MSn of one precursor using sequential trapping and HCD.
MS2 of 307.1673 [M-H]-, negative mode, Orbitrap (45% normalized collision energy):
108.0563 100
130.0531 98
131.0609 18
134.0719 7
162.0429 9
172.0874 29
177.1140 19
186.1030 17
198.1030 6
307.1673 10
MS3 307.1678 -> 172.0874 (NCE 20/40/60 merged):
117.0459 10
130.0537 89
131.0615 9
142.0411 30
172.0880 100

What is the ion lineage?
C17H19N6- -(C7H9N3)-> C10H10N3-
Formula	C17H20N6
Smiles	Cc1nccc(N2CCN(Cc3nc4ccccc4[nH]3)CC2)n1
